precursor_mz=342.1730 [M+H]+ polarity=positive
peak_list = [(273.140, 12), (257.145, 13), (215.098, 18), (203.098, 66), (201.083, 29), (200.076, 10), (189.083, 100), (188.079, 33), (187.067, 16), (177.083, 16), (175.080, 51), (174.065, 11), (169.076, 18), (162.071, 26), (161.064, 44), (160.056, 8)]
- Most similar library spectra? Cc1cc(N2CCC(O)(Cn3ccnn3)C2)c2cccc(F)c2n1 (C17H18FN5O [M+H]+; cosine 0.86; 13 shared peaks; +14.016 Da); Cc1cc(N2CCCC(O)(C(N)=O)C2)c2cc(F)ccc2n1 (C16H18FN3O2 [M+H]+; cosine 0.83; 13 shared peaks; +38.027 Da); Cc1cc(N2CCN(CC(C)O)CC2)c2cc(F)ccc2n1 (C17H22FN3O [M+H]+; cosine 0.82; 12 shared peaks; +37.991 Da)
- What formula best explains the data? C18H20FN5O
- Key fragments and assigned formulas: 203.098 C12H12FN2+; 189.083 C11H10FN2+; 161.064 C10H8FN+
- Structure, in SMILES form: Cc1cc(N2CCCC(O)(Cn3ccnn3)C2)c2cc(F)ccc2n1
- Instrument: Bruker timsTOF Pro 2
- Which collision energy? 60 eV
- Collision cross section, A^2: 173.1
